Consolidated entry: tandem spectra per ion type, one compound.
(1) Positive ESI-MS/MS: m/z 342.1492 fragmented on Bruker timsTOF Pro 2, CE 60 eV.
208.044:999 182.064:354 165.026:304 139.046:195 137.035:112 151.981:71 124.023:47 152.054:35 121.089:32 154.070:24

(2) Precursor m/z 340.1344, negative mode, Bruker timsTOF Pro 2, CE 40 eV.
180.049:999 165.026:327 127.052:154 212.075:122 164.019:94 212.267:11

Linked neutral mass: 341.1419 from 342.1492 as [M+H]+; 341.1417 from 340.1344 as [M-H]-
1. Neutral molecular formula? C15H23N3O4S
2. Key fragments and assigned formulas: from the [M-H]- precursor, 212.075 C10H14NO2S-, 180.049 C9H10NOS-, 127.052 C5H7N2O2-
3. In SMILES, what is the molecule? CCNC(=O)CNC(=O)Nc1sc(C(C)(C)C)cc1C(=O)OC
